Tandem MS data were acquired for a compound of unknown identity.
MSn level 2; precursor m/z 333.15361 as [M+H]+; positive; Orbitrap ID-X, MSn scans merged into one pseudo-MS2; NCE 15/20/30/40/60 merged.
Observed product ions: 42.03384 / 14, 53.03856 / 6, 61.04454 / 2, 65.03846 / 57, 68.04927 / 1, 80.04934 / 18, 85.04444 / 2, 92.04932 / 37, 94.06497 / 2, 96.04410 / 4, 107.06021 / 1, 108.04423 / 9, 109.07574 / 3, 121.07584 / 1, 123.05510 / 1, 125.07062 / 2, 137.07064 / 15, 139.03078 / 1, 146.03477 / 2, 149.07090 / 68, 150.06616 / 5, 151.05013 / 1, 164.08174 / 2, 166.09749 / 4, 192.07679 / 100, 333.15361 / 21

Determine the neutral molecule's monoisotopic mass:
332.1460
Annotated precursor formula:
C14H20F3N4O2+
Annotate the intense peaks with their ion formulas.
192.07679 C9H10N3O2+; 149.07090 C8H9N2O+; 137.07064 C7H9N2O+; 80.04934 C5H6N+; 42.03384 C2H4N+
Peak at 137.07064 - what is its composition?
C7H9N2O+
Name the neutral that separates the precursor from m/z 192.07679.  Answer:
C5H10F3N
Predicted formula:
C14H19F3N4O2
Index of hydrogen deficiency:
6
List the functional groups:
urea, pyrimidine, trifluoromethyl
SMILES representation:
CC(C)C(NC(=O)N1CCc2c(ncn(C)c2=O)C1)C(F)(F)F
